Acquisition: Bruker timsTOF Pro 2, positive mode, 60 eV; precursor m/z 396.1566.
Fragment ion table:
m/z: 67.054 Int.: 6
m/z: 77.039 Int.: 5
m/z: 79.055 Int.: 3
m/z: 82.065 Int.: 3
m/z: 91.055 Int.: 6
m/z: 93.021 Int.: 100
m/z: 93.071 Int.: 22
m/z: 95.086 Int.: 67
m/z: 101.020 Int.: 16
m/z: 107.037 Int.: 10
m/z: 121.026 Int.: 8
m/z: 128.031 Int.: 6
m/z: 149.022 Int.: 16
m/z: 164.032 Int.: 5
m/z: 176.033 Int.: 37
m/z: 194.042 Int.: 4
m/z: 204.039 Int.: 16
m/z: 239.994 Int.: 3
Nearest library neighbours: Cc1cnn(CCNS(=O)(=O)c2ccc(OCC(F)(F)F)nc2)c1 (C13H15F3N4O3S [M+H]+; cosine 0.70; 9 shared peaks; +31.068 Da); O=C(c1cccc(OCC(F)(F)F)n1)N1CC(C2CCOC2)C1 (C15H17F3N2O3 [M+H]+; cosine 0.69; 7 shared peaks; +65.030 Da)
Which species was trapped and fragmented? [M+H]+
Possible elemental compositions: C16H24F3N3O3S (+0.7 ppm), C15H23F2N3O7 (-2.7 ppm), C17H31FNO2PS2 (-6.2 ppm), C25H21N3S (+9.4 ppm); 122 CHNOPSFCl formulas within 10 ppm
Molecular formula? C16H24F3N3O3S
Interpreted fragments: 176.033 C7H5F3NO+, 107.037 C6H5NO+, 101.020 C2H4F3O+, 95.086 C7H11+, 93.021 C5H3NO+
Connectivity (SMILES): S(=O)(=O)(NC1CCC(CN(C)C)CC1)c1ccc(OCC(F)(F)F)nc1
Exam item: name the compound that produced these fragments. N-{4-[(dimethylamino)methyl]cyclohexyl}-6-(2,2,2-trifluoroethoxy)pyridine-3-sulfonamide
